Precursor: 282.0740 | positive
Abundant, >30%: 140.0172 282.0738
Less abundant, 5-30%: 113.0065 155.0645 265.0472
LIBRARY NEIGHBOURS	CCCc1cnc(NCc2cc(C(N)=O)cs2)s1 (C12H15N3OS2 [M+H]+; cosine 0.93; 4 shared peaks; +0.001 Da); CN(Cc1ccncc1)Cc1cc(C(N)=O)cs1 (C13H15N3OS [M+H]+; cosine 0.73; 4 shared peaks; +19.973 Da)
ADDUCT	[M+H]+
NEUTRAL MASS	281.0657
FORMULA	C12H15N3OS2
FRAGMENTS	265.0472 C12H13N2OS2+; 155.0645 C7H11N2S+; 140.0172 C6H6NOS+; 113.0065 C5H5OS+
SMILES	CC(C)c1cnc(NCc2cc(C(N)=O)cs2)s1
INSTRUMENT	Bruker timsTOF Pro 2
COLLISION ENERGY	20 eV
